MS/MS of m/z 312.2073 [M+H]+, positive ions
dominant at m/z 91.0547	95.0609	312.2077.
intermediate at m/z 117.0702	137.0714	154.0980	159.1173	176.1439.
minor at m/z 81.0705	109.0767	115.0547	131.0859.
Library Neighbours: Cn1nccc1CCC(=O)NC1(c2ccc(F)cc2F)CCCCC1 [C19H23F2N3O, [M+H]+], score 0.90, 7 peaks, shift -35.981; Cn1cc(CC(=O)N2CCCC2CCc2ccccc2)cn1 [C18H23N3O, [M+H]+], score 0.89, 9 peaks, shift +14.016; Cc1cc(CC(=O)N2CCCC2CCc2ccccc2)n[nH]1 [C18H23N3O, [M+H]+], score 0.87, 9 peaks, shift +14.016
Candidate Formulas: C19H25N3O (+0.8 ppm), C11H29N5O3S (+2.9 ppm), C12H30N3O4P (+8.5 ppm), C15H31ClFNO2 (-8.7 ppm), C16H29N3OS (-10.0 ppm); 16 CHNOPSFCl formulas within 10 ppm
Formula: C19H25N3O
Fragments: 154.0980 C7H12N3O+; 95.0609 C5H7N2+; 91.0547 C7H7+
Diagnostic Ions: 91.0547 = benzyl/tropylium
Smiles: C(Cc1cnn(C)c1)C(=O)NCC1(Cc2ccccc2)CCC1
Instrument: Bruker timsTOF Pro 2
Collision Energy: stepped 20/40/60 eV
Ccs: 179.4
